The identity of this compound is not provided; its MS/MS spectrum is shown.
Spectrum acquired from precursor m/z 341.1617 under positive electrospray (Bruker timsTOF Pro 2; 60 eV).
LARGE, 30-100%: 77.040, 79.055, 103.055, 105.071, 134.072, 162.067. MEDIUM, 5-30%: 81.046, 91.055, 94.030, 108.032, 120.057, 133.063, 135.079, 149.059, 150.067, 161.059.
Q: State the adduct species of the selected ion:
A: [M+H]+
Q: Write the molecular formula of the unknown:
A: C18H20N4O3
Q: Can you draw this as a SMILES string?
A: c1cccc(OCC(=O)NCCc2nnc(-c3ccco3)[nH]2)c1CC
Q: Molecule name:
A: 2-(2-ethylphenoxy)-N-{2-[5-(furan-2-yl)-4H-1,2,4-triazol-3-yl]ethyl}acetamide
